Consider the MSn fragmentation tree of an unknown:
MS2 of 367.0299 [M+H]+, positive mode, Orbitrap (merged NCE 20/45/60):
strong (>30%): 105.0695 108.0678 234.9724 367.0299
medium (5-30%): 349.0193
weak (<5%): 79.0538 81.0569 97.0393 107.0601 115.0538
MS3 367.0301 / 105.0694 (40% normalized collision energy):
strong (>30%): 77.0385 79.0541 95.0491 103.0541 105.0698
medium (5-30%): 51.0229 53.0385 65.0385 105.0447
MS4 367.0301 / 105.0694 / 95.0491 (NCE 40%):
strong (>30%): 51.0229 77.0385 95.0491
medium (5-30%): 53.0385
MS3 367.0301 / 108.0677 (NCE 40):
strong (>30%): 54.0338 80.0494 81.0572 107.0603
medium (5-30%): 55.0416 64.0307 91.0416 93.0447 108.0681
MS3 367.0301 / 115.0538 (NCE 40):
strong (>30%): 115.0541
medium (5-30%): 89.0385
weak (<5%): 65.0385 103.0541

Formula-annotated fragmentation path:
C15H16IN2O+, minus C7H7IN2O gives C8H9+
C15H16IN2O+, minus C9H8IO gives C6H8N2+
C15H16IN2O+, minus C6H9IN2O gives C9H7+
{"formula": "C15H15IN2O", "smiles": "Cc1ccccc1CC(=O)Nc1ccc(I)c(C)n1"}
